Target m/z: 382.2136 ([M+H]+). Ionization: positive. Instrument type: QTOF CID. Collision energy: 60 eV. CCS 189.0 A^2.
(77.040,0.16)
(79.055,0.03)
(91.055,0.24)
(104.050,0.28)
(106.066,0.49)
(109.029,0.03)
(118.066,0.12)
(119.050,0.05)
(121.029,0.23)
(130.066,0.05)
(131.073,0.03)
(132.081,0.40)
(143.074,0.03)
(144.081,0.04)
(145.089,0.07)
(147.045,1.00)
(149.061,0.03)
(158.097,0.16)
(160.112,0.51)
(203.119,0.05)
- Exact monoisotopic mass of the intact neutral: 381.2052
- Assigned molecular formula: C22H27N3O3
- Assign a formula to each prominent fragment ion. 160.112 C11H14N+, 147.045 C9H7O2+, 132.081 C9H10N+, 121.029 C7H5O2+, 106.066 C7H8N+, 104.050 C7H6N+, 91.055 C7H7+, 77.040 C6H5+
- Canonical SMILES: CN(CC1COc2ccccc2O1)C(=O)NC1CCN(c2ccccc2)CC1
